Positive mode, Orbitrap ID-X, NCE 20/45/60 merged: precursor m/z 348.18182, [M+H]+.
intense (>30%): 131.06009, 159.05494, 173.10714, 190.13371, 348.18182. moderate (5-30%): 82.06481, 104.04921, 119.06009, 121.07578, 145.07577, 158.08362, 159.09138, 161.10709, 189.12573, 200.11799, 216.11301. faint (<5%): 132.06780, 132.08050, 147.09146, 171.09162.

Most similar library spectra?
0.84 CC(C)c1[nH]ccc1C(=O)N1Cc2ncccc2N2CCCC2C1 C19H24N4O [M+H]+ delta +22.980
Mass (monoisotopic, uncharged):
347.1746
Empirical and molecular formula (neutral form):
C20H21N5O
Molecular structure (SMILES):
O=C(Cc1[nH]nc2ccccc12)N1Cc2ncccc2N2CCCC2C1
